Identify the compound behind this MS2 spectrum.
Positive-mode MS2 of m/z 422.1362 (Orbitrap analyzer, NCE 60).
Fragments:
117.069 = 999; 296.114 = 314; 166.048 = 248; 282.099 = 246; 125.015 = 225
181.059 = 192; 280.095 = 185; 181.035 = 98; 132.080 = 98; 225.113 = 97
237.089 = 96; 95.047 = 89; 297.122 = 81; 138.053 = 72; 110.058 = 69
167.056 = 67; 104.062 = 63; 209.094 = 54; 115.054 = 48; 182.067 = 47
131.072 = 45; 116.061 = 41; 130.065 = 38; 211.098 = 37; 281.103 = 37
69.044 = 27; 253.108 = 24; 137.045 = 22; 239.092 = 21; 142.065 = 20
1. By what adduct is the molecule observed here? [M+H]+
2. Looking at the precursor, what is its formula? C22H21ClN5O2+
3. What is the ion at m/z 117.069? C9H9+
4. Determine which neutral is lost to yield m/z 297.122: C7H6Cl
5. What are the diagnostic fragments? 125.015 = chlorobenzyl
6. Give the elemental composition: C22H20ClN5O2
7. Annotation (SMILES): c12ccccc1CN(c1nc3c(c(=O)[nH]c(=O)n3C)n1Cc1ccccc1Cl)CC2
